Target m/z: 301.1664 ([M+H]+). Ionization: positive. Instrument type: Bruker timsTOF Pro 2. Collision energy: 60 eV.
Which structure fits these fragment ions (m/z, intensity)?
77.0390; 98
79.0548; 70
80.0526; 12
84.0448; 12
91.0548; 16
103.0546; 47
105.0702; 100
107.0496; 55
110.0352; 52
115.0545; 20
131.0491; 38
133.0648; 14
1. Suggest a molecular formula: C16H20N4O2
2. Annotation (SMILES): Cc1c(C(=O)NCC2Cc3ccccc3O2)nnn1C(C)C
